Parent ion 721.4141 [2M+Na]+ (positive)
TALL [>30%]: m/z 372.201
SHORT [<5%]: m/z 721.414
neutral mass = 349.2114
formula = C17H27N5O3
precursor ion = C34H54N10NaO6+
fragments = 372.201 C17H27N5NaO3+
rdbe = 7
instrument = Bruker timsTOF Pro 2
collision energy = 20 eV
ccs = 265.8
